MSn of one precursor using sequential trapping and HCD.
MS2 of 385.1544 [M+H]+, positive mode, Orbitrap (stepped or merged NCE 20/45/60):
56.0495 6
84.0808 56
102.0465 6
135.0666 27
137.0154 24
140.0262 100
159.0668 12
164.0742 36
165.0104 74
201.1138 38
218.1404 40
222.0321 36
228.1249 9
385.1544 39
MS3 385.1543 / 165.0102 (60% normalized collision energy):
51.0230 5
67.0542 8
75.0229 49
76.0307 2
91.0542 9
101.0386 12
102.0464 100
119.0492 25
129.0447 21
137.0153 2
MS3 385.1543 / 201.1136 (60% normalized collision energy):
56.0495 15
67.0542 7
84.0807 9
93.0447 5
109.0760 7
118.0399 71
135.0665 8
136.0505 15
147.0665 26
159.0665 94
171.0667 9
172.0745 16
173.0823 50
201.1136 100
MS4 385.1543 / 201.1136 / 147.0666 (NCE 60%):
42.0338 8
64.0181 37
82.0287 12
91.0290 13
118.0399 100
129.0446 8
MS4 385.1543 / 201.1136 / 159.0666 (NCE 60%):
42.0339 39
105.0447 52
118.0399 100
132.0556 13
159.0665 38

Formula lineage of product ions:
C19H22ClN6O+, minus C8H9ClN2O gives C11H13N4+, minus C4H6 gives C7H7N4+
C19H22ClN6O+, minus C8H9ClN2O gives C11H13N4+, minus C3H6 gives C8H7N4+
{"formula": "C19H21ClN6O", "smiles": "C(=O)(CNc1cccc(Cl)c1)NC1CCCN(c2ncnc3[nH]ccc23)C1", "name": "BTK IN-1"}
